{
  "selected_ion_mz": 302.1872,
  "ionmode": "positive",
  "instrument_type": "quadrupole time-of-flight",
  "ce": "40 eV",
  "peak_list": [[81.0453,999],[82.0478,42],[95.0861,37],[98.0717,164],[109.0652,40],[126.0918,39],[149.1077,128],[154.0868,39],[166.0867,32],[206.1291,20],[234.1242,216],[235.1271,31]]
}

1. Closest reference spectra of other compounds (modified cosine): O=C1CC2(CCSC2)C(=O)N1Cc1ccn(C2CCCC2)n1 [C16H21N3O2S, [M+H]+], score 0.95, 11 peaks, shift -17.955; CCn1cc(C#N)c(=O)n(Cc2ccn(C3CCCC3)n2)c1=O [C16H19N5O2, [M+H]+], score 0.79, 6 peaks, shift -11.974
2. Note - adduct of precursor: [M+H]+
3. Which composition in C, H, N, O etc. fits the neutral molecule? C17H23N3O2
4. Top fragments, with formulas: 234.1242 C12H16N3O2+, 149.1077 C9H13N2+, 126.0918 C7H12NO+, 109.0652 C7H9O+, 81.0453 C4H5N2+
5. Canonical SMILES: O=C1CC2(CCCC2)C(=O)N1Cc1ccn(C2CCCC2)n1
